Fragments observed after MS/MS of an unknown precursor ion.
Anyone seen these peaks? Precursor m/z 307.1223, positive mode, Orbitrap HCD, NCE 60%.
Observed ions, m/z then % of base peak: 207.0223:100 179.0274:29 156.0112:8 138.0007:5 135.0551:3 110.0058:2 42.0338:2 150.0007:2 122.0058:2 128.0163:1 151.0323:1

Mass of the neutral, [M+H]+ basis: 307.1223 - 1.0073 = 306.1150 Da
Got 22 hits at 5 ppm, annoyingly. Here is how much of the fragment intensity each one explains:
C14H18N4O2S -0.1 ppm, 100%
C8H17F3N4O5 -0.3 ppm, 86%
C12H12F2N8 -0.9 ppm, 71%
C13H20ClFN2O3 +1.2 ppm, 85%
C12H20FN2O4P +1.8 ppm, 68%
A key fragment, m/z 151.0323, matches C7H7N2S+ derived from C14H18N4O2S and has no counterpart in C8H17F3N4O5.
Top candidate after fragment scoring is C14H18N4O2S at -0.1 ppm with RDBE 8.
The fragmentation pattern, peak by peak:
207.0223 C9H7N2O2S+, loss of C5H12N2
179.0274 C8H7N2OS+, loss of C6H12N2O
Here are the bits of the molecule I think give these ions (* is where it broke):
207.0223 *C(=O)c1sc2ncn(C)c(=O)c2c1C
179.0274 *c1sc2ncn(C)c(=O)c2c1C
Best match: Cc1c(C(=O)N2CCN(C)CC2)sc2ncn(C)c(=O)c12 [C14H18N4O2S]
